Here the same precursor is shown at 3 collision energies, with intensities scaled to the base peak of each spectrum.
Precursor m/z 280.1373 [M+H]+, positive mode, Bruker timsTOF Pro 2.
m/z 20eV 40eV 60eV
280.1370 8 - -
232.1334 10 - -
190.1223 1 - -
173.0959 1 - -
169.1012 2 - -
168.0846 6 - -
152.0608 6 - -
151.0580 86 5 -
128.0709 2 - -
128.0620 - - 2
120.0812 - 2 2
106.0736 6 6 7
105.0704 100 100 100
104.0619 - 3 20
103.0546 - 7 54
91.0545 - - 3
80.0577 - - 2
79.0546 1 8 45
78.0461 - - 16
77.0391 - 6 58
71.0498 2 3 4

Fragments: 151.0580 C9H11S+, 105.0704 C8H9+, 103.0546 C8H7+, 79.0546 C6H7+, 77.0391 C6H5+
Formula: C15H21NO2S
Smiles: CSCc1cccc(CNC(=O)CC2CCCO2)c1
